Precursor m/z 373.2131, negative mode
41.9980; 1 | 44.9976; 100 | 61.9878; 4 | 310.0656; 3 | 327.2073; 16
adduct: [M+HCOO]-
formula: C20H28N2O2
fragments: 327.2073 C20H27N2O2-
smiles: Cc1ccc(CN2CC(C(=O)NC3CCCCCC3)CC2=O)cc1
instrument: Orbitrap ID-X
collision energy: NCE 15/20/60 merged
